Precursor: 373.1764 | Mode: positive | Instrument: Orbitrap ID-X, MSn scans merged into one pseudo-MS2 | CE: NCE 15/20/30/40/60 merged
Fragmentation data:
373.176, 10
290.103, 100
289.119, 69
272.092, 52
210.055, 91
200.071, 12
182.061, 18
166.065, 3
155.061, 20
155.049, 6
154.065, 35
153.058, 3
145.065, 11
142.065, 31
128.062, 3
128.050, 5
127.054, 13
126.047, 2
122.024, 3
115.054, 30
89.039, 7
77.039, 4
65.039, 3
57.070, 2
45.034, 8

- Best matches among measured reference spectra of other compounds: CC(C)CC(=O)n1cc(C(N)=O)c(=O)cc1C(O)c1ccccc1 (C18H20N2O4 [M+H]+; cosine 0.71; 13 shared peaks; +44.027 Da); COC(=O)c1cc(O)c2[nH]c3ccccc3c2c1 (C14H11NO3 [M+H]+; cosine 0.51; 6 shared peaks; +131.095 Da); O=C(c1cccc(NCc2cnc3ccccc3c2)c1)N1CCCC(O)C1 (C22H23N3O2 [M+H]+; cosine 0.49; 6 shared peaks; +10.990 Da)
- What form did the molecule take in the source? [M+H]+
- Neutral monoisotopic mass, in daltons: 372.1685
- Which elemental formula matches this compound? C20H24N2O5
- Fragment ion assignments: 289.119 C15H17N2O4+, 272.092 C15H14NO4+, 210.055 C13H8NO2+, 200.071 C12H10NO2+, 182.061 C12H8NO+, 154.065 C11H8N+, 89.039 C7H5+, 45.034 C2H5O+
- Telltale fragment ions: 77.039 = phenyl
- Detected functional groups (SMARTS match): carboxylic acid, amide, alcohol, benzene ring, pyridine
- What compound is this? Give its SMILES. c1cccc(C(O)c2cc(=O)c(C(=O)O)cn2CCNC(=O)CC(C)C)c1
